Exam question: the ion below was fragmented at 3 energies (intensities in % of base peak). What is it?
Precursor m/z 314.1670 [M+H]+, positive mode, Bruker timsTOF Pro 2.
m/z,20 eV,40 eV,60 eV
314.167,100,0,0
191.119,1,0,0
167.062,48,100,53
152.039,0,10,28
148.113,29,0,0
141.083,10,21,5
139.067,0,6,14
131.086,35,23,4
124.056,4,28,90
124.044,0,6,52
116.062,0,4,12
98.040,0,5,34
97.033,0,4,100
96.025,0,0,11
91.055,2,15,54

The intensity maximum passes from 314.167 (C18H21FN3O+) at low energy to 97.033 (C5H4FN+) at high energy.
formula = C18H20FN3O
name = 1-[(1S)-1-(5-fluoropyridin-3-yl)ethyl]-3-{[(1RS,2RS)-2-phenylcyclopropyl]methyl}urea
smiles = CC(NC(=O)NCC1CC1c1ccccc1)c1cncc(F)c1
